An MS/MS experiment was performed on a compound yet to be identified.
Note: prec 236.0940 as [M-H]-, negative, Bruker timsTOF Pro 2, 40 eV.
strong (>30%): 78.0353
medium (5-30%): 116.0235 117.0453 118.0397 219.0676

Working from [M-H]-: M = 236.0940 + 1.0073 = 237.1013 Da.
Mass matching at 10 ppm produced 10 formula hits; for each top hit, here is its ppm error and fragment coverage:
C13H11N5 -0.7 ppm, 100%
C10H12FN5O -5.5 ppm, 100%
C12H16ClN3 -8.4 ppm, 100%
Result: C13H11N5 (-0.7 ppm, RDBE 11). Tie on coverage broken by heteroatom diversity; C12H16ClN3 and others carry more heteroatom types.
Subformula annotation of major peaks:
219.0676 C13H7N4-, loss of ammonia (H3N)
78.0353 C5H4N-, loss of C8H6N4
Observed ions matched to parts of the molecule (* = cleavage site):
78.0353 *c1cccnc1
Assigned: N-[(pyridin-3-yl)methyl]pyrido[2,3-b]pyrazin-6-amine / C13H11N5 / c1cc2nccnc2nc1NCc1cccnc1
